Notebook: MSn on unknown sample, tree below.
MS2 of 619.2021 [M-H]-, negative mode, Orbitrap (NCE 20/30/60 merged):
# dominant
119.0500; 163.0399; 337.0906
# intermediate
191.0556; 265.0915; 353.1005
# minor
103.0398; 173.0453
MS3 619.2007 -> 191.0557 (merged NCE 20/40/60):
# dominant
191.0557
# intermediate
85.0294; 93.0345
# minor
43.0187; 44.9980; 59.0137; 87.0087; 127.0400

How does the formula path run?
C30H35O14- -(C23H24O8)-> C7H11O6-
Q: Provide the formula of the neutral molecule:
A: C30H36O14
Q: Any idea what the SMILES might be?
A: COc1cc(C2Oc3c(OC)cc(C=CC(=O)OCC4OC(OC(C)(C)C(=O)O)C(O)C(O)C4O)cc3C2CO)ccc1O
